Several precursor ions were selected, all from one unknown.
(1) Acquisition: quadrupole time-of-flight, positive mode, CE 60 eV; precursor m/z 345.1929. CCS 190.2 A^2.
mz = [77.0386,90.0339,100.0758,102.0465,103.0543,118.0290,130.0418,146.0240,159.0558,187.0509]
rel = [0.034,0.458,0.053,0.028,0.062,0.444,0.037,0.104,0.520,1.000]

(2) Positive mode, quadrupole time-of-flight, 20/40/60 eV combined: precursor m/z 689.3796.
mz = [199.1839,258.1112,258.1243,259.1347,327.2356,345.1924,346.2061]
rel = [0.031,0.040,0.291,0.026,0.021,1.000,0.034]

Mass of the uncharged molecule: 344.1856 from 345.1929 as [M+H]+; 344.1862 from 689.3796 as [2M+H]+.
Question: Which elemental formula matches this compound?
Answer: C18H24N4O3
Question: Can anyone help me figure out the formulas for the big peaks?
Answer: from the [2M+H]+ precursor, 345.1924 C18H25N4O3+, 258.1243 C14H16N3O2+
Question: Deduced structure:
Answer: Cc1nnc(-c2cccc(C(=O)NC(C)CCN3CCOCC3)c2)o1
